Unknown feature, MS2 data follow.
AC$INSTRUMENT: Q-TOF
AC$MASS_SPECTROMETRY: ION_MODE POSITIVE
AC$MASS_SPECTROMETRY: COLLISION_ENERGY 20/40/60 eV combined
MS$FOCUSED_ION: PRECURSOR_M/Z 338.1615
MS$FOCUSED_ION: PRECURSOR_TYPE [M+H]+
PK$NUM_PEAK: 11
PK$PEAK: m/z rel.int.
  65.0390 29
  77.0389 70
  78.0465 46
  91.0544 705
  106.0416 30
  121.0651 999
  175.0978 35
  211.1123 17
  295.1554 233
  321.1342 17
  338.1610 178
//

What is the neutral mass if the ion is [M+H]+? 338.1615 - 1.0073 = 337.1542 Da.
Note: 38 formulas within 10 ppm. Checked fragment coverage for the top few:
C18H19N5O2 +1.0 ppm, 100%
C15H20FN5O3 -2.4 ppm, 100%
C16H24N3O3P -3.9 ppm, 100%
Equal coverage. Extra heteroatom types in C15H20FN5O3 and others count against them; C18H19N5O2 stands (+1.0 ppm, RDBE 12).
Given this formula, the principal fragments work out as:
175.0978 C9H11N4+, loss of C9H9NO2
121.0651 C8H9O+, loss of C10H11N5O
91.0544 C7H7+, loss of C11H13N5O2; benzyl/tropylium
78.0465 C6H6+, loss of C12H14N5O2
77.0389 C6H5+, loss of C12H15N5O2; phenyl
Annotated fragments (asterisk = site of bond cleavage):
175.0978 *Nc1ncn(Cc2ccccc2)n1
121.0651 *Cc1cccc(OC)c1
91.0544 *Cc1ccccc1
78.0465 *c1ccccc1
Identified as C(=O)(NCc1cccc(OC)c1)Nc1ncn(Cc2ccccc2)n1 (molecular formula C18H19N5O2).
